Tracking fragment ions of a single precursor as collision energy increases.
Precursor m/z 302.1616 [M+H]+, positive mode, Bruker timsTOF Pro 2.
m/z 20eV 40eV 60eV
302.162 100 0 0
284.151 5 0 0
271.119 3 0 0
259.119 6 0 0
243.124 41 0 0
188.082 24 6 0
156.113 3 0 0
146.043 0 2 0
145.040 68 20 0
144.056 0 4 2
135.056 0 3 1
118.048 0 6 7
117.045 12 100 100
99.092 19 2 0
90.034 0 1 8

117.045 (C7H5N2+) becomes the base peak at high energy, while 302.162 (C15H20N5O2+) holds that role at low energy.
FORMULA	C15H19N5O2
SMILES	CNC(=O)CN1CCN(C(=O)c2ccc3cc[nH]c3n2)CC1
